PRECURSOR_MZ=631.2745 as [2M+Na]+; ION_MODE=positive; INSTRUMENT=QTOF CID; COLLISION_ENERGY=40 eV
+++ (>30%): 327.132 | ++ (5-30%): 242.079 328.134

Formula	C16H20N2O4
Groups	carboxylic acid; amide; lactam; benzene ring
Smiles	CCC(NC(=O)Cc1ccc(N2CCCC2=O)cc1)C(=O)O
